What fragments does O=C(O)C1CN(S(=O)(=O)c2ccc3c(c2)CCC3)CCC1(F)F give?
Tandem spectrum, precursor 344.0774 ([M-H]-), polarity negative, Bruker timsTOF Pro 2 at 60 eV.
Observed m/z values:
mz,intensity,formula
63.9618,3,O2S-
115.0546,11,C9H7-
116.0620,16,C9H8-
117.0703,15,C9H9-
130.0662,4,
131.0497,2,
132.0819,6,
133.0649,3,
179.0170,100,C9H7O2S-
181.0332,41,C9H9O2S-
196.0441,9,C9H10NO2S-
CCS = 169.0
